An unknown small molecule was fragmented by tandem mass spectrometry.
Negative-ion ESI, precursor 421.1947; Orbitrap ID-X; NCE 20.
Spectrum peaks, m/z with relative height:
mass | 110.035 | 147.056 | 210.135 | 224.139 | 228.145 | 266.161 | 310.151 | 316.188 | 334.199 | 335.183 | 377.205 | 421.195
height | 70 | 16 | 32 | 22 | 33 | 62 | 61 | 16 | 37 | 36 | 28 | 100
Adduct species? [M-H]-
Which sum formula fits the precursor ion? C17H25N8O5-
Ion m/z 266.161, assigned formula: C12H20N5O2-
Molecular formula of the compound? C17H26N8O5
Index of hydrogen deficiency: 9
Ontology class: Organic acids and derivatives > Carboxylic acids and derivatives
Identify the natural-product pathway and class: Carbohydrates / Nucleosides / Pyrimidine nucleos(t)ides
Does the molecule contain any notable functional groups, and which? carboxylic acid; amide; primary amine; aniline nitrogen; guanidine; pyrimidine
In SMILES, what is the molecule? CN(CCC(N)CC(=O)NC1C=CC(n2ccc(N)nc2=O)OC1C(=O)O)C(=N)N
Compound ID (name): Blasticidin S
